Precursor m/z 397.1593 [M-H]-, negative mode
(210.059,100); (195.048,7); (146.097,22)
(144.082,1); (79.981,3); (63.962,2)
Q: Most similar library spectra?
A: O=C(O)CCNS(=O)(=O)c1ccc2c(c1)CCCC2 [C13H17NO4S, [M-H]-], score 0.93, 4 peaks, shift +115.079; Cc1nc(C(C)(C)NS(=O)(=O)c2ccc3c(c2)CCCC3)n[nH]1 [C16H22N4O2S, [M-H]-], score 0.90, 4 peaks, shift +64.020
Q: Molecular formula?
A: C22H26N2O3S
Q: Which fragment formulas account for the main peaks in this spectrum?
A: 210.059 C10H12NO2S-; 195.048 C10H11O2S-; 146.097 C10H12N-
Q: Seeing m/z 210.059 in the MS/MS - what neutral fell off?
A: C12H13NO
Q: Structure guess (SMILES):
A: Cc1ccc(N2CC(CNS(=O)(=O)c3ccc4c(c3)CCCC4)CC2=O)cc1
Q: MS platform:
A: Orbitrap ID-X
Q: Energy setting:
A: NCE 60
